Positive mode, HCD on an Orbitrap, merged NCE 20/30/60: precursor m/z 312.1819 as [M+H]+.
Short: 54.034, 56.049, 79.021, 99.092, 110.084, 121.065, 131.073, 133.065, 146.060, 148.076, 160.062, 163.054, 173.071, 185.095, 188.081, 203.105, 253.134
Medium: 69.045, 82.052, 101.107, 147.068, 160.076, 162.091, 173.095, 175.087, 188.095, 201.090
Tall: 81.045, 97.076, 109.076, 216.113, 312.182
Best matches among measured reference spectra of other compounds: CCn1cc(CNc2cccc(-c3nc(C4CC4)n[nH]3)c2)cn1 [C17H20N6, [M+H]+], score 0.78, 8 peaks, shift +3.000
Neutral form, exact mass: 311.1746
Which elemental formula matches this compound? C17H21N5O
Fragment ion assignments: 216.113 C12H14N3O+, 109.076 C6H9N2+, 97.076 C5H9N2+, 81.045 C4H5N2+, 69.045 C3H5N2+
Structure, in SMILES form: N(Cc1nccn1CC)c1ncc(-c2ccc(OC)cc2)n1C
